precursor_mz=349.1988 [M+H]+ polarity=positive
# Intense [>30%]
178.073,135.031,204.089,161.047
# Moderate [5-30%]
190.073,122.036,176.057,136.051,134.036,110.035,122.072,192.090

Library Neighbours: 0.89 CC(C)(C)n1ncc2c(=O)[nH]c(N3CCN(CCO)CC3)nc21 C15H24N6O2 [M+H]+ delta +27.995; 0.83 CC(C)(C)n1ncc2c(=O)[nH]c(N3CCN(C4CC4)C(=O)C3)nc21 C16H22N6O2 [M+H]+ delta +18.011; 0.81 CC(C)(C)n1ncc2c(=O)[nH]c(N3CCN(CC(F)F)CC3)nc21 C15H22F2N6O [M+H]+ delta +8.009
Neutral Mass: 348.1910
Candidate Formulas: C16H29F5S (+1.5 ppm), C16H24N6O3 (+1.5 ppm), C16H27ClF2N4 (+6.6 ppm), C24H25FO (+7.4 ppm); 36 CHNOPSFCl formulas within 10 ppm
Formula: C16H24N6O3
Fragments: 204.089 C9H10N5O+; 178.073 C7H8N5O+; 135.031 C5H3N4O+
Groups: amide, methoxy, piperazine, pyrazole, pyrimidine
Smiles: COCC(=O)N1CCN(c2nc3c(cnn3C(C)(C)C)c(=O)[nH]2)CC1
Instrument: Bruker timsTOF Pro 2
Collision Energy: 60 eV
Ccs: 186.4
